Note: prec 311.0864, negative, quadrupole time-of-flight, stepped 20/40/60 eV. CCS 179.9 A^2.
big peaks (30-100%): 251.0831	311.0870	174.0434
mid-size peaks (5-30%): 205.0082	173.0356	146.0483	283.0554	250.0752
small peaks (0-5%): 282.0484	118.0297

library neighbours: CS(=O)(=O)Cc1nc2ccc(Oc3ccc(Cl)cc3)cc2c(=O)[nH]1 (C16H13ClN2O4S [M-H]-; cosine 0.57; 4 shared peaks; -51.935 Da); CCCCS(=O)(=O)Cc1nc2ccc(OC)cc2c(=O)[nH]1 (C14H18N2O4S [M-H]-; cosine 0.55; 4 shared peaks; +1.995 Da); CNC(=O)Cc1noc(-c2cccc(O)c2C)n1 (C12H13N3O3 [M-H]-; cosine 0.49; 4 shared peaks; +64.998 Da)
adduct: [M-H]-
neutral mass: 312.0932
formula: C17H16N2O2S
fragments: 283.0554 C15H11N2O2S-, 282.0484 C15H10N2O2S-, 251.0831 C15H11N2O2-, 250.0752 C15H10N2O2-, 205.0082 C9H5N2O2S-, 174.0434 C9H6N2O2-, 173.0356 C9H5N2O2-, 146.0483 C8H6N2O-
smiles: S(CC)Cc1nc2ccc(Oc3ccccc3)cc2c(=O)[nH]1
